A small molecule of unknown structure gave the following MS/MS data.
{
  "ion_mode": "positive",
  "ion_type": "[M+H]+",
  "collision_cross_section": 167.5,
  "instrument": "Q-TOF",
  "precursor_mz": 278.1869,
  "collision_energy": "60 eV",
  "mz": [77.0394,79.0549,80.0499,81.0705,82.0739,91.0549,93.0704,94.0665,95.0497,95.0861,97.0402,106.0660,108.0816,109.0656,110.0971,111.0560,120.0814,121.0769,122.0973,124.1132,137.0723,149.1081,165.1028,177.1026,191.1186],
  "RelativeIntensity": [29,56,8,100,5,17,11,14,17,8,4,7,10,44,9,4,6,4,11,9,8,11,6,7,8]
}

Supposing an [M+H]+ ion, M works out to 278.1869 - 1.0073 = 277.1796 Da.
A 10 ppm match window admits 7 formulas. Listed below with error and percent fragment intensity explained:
C8H23N9S -0.3 ppm, 57%
C12H24FN3O3 -2.0 ppm, 34%
C15H23N3O2 +2.2 ppm, 99%
C10H24ClN7 +5.2 ppm, 36%
C8H20FN9O +7.7 ppm, 81%
best_formula=C15H23N3O2 ppm_error=+2.2 rdbe=6
Here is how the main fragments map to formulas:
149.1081 C9H13N2+, loss of C6H11NO2
122.0973 C8H12N+, loss of C7H12N2O2
109.0656 C7H9O+, loss of C8H15N3O
95.0497 C6H7O+, loss of C9H17N3O
94.0665 C6H8N+, loss of C9H16N2O2
93.0704 C7H9+, loss of C8H15N3O2
91.0549 C7H7+, loss of C8H17N3O2
81.0705 C6H9+, loss of C9H15N3O2
79.0549 C6H7+, loss of C9H17N3O2
Solution: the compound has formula C15H23N3O2 and SMILES OCCCN1CC2CCCC2(c2nnc(C3CC3)o2)C1.
